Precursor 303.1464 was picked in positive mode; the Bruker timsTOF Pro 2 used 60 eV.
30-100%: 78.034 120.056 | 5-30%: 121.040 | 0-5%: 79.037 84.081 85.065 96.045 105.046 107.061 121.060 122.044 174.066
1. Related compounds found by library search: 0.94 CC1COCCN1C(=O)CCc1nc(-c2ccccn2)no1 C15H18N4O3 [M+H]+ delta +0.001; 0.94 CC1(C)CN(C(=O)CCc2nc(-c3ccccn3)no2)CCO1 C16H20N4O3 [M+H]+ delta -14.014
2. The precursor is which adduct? [M+H]+
3. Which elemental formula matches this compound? C15H18N4O3
4. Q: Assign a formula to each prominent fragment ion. 120.056 C6H6N3+; 78.034 C5H4N+
5. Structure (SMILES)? O=C(CCc1nc(-c2ccccn2)no1)NCC1CCCO1
